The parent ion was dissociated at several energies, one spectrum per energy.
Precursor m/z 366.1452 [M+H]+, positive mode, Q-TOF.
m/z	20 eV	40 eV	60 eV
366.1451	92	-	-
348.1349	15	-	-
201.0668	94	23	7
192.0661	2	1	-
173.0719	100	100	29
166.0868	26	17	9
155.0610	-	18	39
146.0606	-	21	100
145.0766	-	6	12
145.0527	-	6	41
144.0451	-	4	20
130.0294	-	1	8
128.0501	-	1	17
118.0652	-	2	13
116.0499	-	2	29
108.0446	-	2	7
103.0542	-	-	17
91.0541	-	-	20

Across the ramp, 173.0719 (C10H9N2O+) is the base peak at the low end and 146.0606 (C9H8NO+) at the high end.
- For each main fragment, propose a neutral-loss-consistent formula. 348.1349 C20H18N3O3+; 201.0668 C11H9N2O2+; 173.0719 C10H9N2O+; 166.0868 C9H12NO2+; 155.0610 C10H7N2+; 146.0606 C9H8NO+; 145.0766 C9H9N2+; 145.0527 C9H7NO+
- Composition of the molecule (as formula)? C20H19N3O4
- Inferred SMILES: Cn1nc(CC(=O)Nc2ccc3c(c2)OCCCO3)c2ccccc2c1=O
